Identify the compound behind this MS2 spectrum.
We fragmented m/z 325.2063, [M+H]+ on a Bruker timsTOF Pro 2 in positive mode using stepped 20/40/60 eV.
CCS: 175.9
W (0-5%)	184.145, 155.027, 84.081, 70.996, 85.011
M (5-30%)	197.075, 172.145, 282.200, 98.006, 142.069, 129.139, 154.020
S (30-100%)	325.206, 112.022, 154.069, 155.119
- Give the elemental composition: C16H28N4OS
- Structure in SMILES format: CC(C)Cc1ncc(CNC(=O)N2CCC(CN(C)C)C2)s1
